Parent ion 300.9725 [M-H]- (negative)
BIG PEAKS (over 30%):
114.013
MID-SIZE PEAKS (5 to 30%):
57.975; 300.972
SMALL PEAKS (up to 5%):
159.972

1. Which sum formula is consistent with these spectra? C10H8Cl2N4OS
2. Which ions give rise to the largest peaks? 114.013 C3H4N3S-
3. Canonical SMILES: Cc1nnc(NC(=O)Nc2ccc(Cl)c(Cl)c2)s1
4. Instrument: Orbitrap ID-X
5. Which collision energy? NCE 15
